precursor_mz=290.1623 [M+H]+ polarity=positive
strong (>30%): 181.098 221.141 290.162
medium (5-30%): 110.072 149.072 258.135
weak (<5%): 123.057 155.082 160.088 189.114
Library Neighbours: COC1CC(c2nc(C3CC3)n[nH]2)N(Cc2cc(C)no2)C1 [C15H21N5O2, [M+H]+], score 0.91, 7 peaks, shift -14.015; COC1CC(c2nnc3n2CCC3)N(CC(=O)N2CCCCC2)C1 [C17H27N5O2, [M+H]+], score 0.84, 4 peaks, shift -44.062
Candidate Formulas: C11H20FN5O3 (0.0 ppm), C9H22F3N5S (+0.8 ppm), C8H21F2N5O4 (-3.9 ppm), C14H19N5O2 (+4.0 ppm), C9H19F4N5O (+8.5 ppm); 15 CHNOPSFCl formulas within 10 ppm
Formula: C14H19N5O2
Fragments: 258.135 C13H16N5O+; 221.141 C11H17N4O+; 181.098 C9H13N2O2+; 160.088 C9H10N3+; 149.072 C8H9N2O+; 110.072 C5H8N3+
Smiles: COC1CC(c2nc(C3CC3)n[nH]2)N(Cc2ccon2)C1
Instrument: Bruker timsTOF Pro 2
Collision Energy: 20 eV
Ccs: 166.4
